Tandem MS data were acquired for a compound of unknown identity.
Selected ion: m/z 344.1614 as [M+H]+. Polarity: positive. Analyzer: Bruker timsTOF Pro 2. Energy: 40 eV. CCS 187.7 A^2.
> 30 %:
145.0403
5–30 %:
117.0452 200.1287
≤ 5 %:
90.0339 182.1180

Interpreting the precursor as [M+H]+ gives M = 344.1614 - 1.0073, i.e. 343.1541 Da.
51 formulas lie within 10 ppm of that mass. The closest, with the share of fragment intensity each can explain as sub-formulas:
C11H21N9O2S +0.7 ppm, 100%
C16H26NO5P -2.1 ppm, 100%
C17H26ClNO4 -2.7 ppm, 100%
C18H21N3O4 +2.7 ppm, 100%
Tie-break: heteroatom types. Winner C18H21N3O4 (+2.7 ppm, RDBE 10); runner-up C11H21N9O2S needs more element kinds.
Fragment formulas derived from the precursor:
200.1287 C10H18NO3+, loss of C8H4N2O
182.1180 C10H16NO2+, loss of C8H6N2O2
145.0403 C8H5N2O+, loss of C10H17NO3
117.0452 C7H5N2+, loss of C11H17NO4
Record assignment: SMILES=O=C(O)C1CCOC1C1CCN(C(=O)c2cc3cccnc3[nH]2)CC1; formula=C18H21N3O4
